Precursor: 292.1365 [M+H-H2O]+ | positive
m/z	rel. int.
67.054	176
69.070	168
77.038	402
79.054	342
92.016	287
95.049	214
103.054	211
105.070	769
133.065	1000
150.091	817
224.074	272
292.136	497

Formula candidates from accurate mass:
C16H23NO3S (-0.2 ppm), C16H21ClFN3 (-3.3 ppm), C9H20FN7O2S (+4.7 ppm); 14 CHNOPSFCl formulas within 5 ppm
What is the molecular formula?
C16H23NO3S
Write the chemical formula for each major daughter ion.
150.091 C9H12NO+, 133.065 C9H9O+, 105.070 C8H9+, 79.054 C6H7+, 77.038 C6H5+
SMILES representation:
N(CC1(O)CCCc2occc21)C(=O)CSC1CCCC1
Instrument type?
Orbitrap ID-X, MSn scans merged into one pseudo-MS2
Energy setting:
NCE 20/30/40/60 merged
